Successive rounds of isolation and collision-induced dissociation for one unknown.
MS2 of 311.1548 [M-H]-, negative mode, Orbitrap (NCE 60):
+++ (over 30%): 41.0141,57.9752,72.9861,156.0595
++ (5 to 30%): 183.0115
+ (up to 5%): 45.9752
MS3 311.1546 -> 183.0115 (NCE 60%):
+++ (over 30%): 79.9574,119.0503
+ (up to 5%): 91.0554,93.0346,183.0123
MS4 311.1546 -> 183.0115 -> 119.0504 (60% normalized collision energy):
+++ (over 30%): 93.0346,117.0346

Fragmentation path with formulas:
C14H23N4O2S- -(C8H18N)-> C6H5N3O2S-
{"formula": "C14H24N4O2S", "smiles": "CC1(C)CC(NC(=O)Nc2nnc(C(C)(C)C)s2)CCO1"}
